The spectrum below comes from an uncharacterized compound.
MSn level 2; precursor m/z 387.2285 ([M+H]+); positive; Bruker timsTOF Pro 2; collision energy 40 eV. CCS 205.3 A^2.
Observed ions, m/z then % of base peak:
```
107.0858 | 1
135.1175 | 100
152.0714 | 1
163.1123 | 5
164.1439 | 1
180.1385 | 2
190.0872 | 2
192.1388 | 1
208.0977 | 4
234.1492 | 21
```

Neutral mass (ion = [M+H]+): 387.2285 - 1.0073 = 386.2212 Da.
10 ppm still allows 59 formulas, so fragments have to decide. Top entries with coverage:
C15H30N8O2S -0.1 ppm, 100%
C22H30N2O4 +1.7 ppm, 100%
C16H31N6O3P +4.4 ppm, 100%
C20H27FN6O -4.7 ppm, 100%
Parsimony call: C22H30N2O4 (+1.7 ppm, RDBE 9) beats C15H30N8O2S, which covers the fragments equally but needs more heteroatom kinds.
Main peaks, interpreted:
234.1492 C14H20NO2+, loss of C8H11NO2
208.0977 C11H14NO3+, loss of C11H17NO
163.1123 C11H15O+, loss of C11H16N2O3
135.1175 C10H15+, loss of C12H16N2O4
Substructure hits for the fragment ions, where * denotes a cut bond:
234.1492 *C(=O)CCNC(=O)C12CC3CC(CC(C3)C1)C2
208.0977 *CCC(=O)Nc1ccc(OC)c(OC)c1
163.1123 *C(=O)C12CC3CC(CC(C3)C1)C2
135.1175 *C12CC3CC(CC(C3)C1)C2
In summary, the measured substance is C1C2CC3CC(C2)CC1(C(=O)NCCC(=O)Nc1ccc(OC)c(OC)c1)C3, of composition C22H30N2O4.
